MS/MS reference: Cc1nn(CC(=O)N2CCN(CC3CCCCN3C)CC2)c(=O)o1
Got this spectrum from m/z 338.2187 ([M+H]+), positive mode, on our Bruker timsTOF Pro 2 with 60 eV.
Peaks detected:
70.0652 (12), 79.0539 (2), 81.0701 (6), 82.0648 (2), 84.0806 (12), 98.0967 (3), 110.0963 (3), 112.1123 (100)
CCS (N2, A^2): 173.1
